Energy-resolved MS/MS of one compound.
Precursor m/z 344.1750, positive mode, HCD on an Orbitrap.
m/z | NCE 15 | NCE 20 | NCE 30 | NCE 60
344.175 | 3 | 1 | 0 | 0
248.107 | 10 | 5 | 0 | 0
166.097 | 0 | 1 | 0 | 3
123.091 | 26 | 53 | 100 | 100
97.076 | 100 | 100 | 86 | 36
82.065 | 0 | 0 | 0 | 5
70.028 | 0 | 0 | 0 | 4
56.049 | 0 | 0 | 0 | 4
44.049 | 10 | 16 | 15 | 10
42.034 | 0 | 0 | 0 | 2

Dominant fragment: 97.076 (C5H9N2+) at low energy, 123.091 (C7H11N2+) at high energy.
Which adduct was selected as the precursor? [M+H]+
Formula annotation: C14H25N5O3S
Structure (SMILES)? Cc1c(C(C)NC(=O)NC2CCN(S(C)(=O)=O)CC2)cnn1C
